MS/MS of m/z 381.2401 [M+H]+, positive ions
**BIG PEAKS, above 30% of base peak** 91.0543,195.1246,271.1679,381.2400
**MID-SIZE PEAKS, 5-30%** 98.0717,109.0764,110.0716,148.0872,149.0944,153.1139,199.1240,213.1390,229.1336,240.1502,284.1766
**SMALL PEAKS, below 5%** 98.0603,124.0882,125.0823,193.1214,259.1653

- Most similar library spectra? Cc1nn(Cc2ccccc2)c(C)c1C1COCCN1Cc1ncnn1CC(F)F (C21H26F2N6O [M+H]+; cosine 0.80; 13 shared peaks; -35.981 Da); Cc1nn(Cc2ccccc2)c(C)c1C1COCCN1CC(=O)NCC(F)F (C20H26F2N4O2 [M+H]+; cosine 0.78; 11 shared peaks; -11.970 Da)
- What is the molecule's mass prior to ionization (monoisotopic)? 380.2325
- Candidate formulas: C21H28N6O (+1.0 ppm), C13H29F5N6O (+1.4 ppm), C21H36N2S2 (+2.2 ppm), C20H32F4O2 (-2.7 ppm), C19H35F2O3P (+9.6 ppm); 39 CHNOPSFCl formulas within 10 ppm
- Molecular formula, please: C21H28N6O
- Proposed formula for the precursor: C21H29N6O+
- Main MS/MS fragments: 271.1679 C14H19N6+; 195.1246 C9H15N4O+; 91.0543 C7H7+
- Functional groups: tertiary amine, benzene ring, morpholine, pyrazole
- Structure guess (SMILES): CCc1nc(CN2CCOCC2c2c(C)nn(Cc3ccccc3)c2C)n[nH]1
- Name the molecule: 3-(1-benzyl-3,5-dimethyl-1H-pyrazol-4-yl)-4-[(5-ethyl-1H-1,2,4-triazol-3-yl)methyl]morpholine
- Instrument: Bruker timsTOF Pro 2
- Collision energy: 20/40/60 eV combined
- Collision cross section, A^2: 184.1
